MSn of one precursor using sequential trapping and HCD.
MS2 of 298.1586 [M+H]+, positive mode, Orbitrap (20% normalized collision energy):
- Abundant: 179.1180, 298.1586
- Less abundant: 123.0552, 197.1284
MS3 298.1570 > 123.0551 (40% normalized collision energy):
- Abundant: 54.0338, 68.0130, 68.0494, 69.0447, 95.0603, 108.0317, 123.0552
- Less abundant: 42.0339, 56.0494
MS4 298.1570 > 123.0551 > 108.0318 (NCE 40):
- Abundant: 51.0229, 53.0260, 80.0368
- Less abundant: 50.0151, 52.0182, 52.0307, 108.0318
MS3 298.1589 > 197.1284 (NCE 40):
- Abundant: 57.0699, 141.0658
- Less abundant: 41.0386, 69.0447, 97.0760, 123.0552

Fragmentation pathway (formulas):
C14H24N3O2S+ -(C8H17NOS)-> C6H7N2O+ -(CH3)-> C5H4N2O+
- Formula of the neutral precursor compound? C14H23N3O2S
- Compound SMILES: C(C)c1c(C(=O)N2CC[S+]([O-])CC2)cnn1CC(C)C
